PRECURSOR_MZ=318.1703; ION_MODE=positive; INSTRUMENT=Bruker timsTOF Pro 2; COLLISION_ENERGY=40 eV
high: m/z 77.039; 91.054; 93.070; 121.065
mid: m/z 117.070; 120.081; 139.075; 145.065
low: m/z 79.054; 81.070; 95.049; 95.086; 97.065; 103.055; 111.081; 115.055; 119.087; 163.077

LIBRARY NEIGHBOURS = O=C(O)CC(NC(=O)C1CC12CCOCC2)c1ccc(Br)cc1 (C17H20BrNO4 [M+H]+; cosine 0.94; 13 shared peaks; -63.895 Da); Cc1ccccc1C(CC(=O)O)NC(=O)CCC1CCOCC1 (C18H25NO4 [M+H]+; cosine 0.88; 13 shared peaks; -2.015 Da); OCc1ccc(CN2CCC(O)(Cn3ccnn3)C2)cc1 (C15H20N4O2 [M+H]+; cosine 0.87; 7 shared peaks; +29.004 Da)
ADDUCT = [M+H]+
FORMULA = C18H23NO4
SMILES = Cc1ccccc1C(CC(=O)O)NC(=O)C1CC12CCOCC2
